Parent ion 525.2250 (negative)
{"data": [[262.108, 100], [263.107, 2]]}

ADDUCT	[2M-H]-
FORMULA	C14H17NO4
PRECURSOR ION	C28H33N2O8-
FRAGMENTS	262.108 C14H16NO4-
RDBE	7
INSTRUMENT	Bruker timsTOF Pro 2
COLLISION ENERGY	20 eV
CCS	228.9
